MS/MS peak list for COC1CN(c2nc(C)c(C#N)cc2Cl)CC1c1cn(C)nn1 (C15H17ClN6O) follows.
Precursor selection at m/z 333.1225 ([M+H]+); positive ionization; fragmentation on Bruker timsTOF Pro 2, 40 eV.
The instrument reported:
strong (>30%): 258.0671 257.0590 [C13H10ClN4+] 232.0645 [C12H11ClN3+] 230.0485 [C12H9ClN3+] 218.0485 [C11H9ClN3+] 192.0336 [C9H7ClN3+] 180.0337 [C8H7ClN3+] 107.0667 106.0658 94.0660
medium (5-30%): 223.0986 151.0064 [C7H4ClN2+]
